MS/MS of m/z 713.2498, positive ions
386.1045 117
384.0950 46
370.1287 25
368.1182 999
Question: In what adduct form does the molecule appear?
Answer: [2M+Na]+
Question: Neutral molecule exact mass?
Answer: 345.1289
Question: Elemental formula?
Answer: C18H17F2N3O2
Question: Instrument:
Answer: Bruker timsTOF Pro 2
Question: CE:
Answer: 20/40/60 eV combined
Question: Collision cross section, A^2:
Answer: 249.8
